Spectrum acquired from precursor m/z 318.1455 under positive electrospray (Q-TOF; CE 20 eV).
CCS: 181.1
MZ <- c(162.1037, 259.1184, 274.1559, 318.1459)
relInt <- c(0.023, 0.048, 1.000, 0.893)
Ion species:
[M+H]+
Anyone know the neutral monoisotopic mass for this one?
317.1376
Molecular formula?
C16H19N3O4
Molecular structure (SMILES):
CCn1ncc2ccc(NC(=O)C3(C(=O)O)CCOCC3)cc21
Name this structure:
4-[(1-ethyl-1H-indazol-6-yl)carbamoyl]oxane-4-carboxylic acid
